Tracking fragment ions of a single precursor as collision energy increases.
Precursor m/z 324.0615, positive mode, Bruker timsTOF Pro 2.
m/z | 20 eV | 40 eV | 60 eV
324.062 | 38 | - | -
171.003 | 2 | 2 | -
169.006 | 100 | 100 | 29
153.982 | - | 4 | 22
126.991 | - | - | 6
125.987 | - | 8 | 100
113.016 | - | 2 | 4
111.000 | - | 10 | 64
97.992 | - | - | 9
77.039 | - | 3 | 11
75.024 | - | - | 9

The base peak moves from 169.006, C8H6ClO2+, at the lowest energy to 125.987, C6H3ClO+, at the highest.
1. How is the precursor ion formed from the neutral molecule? [M+H]+
2. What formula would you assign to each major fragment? 169.006 C8H6ClO2+; 153.982 C7H3ClO2+; 125.987 C6H3ClO+; 111.000 C6H4Cl+
3. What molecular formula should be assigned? C13H13ClF3NO3
4. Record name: 1-(5-chloro-2-methoxybenzoyl)-3-(trifluoromethyl)pyrrolidin-3-ol
5. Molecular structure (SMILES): COc1ccc(Cl)cc1C(=O)N1CCC(O)(C(F)(F)F)C1
